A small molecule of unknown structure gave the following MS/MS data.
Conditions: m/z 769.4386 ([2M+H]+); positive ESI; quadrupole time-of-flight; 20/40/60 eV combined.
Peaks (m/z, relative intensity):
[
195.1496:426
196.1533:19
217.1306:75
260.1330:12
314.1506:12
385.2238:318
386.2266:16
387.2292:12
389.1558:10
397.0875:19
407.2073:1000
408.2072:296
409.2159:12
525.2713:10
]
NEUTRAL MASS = 384.2161
FRAGMENTS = 385.2238 C21H29N4O3+; 195.1496 C11H19N2O+
FORMULA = C21H28N4O3
RDBE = 10
GROUPS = amide; methoxy; tertiary amine; benzene ring; piperidine; pyrrolidine
SMILES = COc1cc(-c2noc(CN3CCC(C(=O)N4CCCC4)CC3)n2)ccc1C
